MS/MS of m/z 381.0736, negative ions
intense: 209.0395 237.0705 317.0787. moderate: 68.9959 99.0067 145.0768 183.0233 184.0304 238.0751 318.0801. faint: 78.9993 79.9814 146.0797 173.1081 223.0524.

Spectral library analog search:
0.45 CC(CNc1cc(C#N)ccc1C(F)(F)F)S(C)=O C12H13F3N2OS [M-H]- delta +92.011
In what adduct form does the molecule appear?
[M-H]-
Formula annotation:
C14H17F3N2O5S
Main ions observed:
183.0233 C7H7N2O2S-; 99.0067 C2H2F3O-; 68.9959 CF3-
SMILES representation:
NS(=O)(=O)c1ccc(N2CCCC(OCC(F)(F)F)C2)c(C(=O)O)c1
Instrument:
Bruker timsTOF Pro 2
CE:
40 eV
CCS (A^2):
184.0
